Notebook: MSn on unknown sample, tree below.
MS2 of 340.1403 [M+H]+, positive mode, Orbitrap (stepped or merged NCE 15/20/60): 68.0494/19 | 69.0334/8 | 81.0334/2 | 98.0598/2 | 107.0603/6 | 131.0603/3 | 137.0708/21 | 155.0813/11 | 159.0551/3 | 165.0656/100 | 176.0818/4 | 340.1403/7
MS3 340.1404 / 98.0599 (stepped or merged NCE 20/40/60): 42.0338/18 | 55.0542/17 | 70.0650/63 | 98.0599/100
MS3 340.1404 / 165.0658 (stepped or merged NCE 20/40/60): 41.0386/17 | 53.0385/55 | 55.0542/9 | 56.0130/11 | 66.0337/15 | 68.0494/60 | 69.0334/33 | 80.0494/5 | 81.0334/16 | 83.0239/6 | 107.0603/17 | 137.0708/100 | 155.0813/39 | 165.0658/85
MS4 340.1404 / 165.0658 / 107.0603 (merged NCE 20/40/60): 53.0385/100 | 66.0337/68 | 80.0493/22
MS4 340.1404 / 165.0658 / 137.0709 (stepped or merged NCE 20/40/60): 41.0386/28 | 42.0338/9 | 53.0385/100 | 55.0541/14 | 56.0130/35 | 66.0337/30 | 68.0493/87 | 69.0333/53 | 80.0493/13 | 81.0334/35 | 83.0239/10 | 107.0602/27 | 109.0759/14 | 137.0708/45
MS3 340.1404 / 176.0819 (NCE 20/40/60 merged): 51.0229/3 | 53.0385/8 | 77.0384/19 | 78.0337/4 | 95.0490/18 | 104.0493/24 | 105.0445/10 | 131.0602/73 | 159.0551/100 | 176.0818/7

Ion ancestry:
C17H18N5O3+, minus C9H9N3O gives C8H9N2O2+, minus C2H2O2 gives C6H7N2+
C17H18N5O3+, minus C9H9N3O gives C8H9N2O2+, minus CO gives C7H9N2O+
C17H18N5O3+, minus C8H8N2O2 gives C9H10N3O+
{"formula": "C17H17N5O3", "smiles": "Cc1ncn(CC(=O)NCc2nccnc2-c2ccco2)c(=O)c1C"}
